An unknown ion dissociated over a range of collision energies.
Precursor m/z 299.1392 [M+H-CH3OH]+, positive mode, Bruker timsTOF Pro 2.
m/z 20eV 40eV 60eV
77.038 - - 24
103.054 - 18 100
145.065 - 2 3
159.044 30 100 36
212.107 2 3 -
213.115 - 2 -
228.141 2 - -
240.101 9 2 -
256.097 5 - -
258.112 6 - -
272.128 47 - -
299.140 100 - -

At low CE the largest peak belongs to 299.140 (C17H19N2O3+); by high CE, 103.054 (C8H7+) is largest.
MolecularFormula: C18H22N2O4. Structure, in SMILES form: CNC(=O)C1(COC)CCCN1C(=O)c1cc2cccc(C)c2o1.
